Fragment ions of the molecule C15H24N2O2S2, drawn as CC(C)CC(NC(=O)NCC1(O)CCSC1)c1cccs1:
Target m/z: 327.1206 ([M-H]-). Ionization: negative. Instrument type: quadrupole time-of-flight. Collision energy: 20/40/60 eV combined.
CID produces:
strong (>30%): 327.1217 158.0283 132.0487 104.0175
medium (5-30%): 279.1158 194.0650 168.0858 82.9967
weak (<5%): 265.1028 194.0827 110.0246
Ion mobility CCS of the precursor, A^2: 179.6
